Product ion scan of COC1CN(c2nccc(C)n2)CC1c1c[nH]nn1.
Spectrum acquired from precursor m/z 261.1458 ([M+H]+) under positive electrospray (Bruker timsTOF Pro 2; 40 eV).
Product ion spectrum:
S above 30% of base peak: 93.045 [C5H5N2+], 122.072 [C6H8N3+], 134.072 [C7H8N3+], 160.088 [C9H10N3+], 172.088 [C10H10N3+]
M 5-30%: 80.050 [C5H6N+], 92.050, 174.104 [C10H12N3+]
CCS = 159.4
